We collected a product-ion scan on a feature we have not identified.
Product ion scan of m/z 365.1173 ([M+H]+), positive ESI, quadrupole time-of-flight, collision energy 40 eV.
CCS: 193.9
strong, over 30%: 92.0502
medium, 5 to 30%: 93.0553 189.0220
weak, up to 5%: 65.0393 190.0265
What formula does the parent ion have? C20H18ClN4O+
Suggest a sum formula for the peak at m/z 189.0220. C10H6ClN2+
Which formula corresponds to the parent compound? C20H17ClN4O
Annotated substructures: amide, benzene ring, pyridine, pyrimidine, aryl chloride
Translate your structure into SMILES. O=C(c1ccnc(-c2ccc(Cl)cc2)n1)N(Cc1cccnc1)C1CC1
